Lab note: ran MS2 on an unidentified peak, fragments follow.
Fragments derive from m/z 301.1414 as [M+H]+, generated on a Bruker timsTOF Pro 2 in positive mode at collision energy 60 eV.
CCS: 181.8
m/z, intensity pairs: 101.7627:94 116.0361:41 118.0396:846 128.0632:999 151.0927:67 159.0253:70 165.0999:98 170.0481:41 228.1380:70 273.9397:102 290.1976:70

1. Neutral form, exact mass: 300.1335
2. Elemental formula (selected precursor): C14H17N6O2+
3. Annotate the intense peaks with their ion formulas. 118.0396 C6H4N3+; 116.0361 C7H4N2+
4. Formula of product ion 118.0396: C6H4N3+
5. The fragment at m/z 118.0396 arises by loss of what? C8H13N3O2
6. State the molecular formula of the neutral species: C14H16N6O2
7. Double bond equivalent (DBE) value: 10
8. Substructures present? amide; methoxy; aniline nitrogen; piperazine; pyrimidine
9. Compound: 4-methoxy-2-[4-(pyrazine-2-carbonyl)piperazin-1-yl]pyrimidine
10. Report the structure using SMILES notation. C1CN(c2nccc(OC)n2)CCN1C(=O)c1cnccn1
